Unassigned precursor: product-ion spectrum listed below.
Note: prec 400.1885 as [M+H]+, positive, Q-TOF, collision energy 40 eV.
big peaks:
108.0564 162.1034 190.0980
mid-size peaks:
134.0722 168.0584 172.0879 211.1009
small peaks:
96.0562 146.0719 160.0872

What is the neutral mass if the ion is [M+H]+? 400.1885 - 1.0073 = 399.1812 Da.
Of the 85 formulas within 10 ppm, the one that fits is C21H26ClN5O (-3.4 ppm, RDBE 11).
Fragment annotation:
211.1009 C11H16ClN2+, loss of C10H11N3O
190.0980 C10H12N3O+, loss of C11H15ClN2
168.0584 C9H11ClN+, loss of C12H16N4O
162.1034 C9H12N3+, loss of C12H15ClN2O
108.0564 C5H6N3+, loss of C16H21ClN2O
Substructure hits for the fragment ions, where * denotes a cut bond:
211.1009 *N1CCN(c2cc(Cl)ccc2C)CC1
190.0980 *C(=O)C1CCN(c2cnccn2)CC1
162.1034 *C1CCN(c2cnccn2)CC1
Spectrum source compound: Cc1ccc(Cl)cc1N1CCN(C(=O)C2CCN(c3cnccn3)CC2)CC1, C21H26ClN5O.
Caveat: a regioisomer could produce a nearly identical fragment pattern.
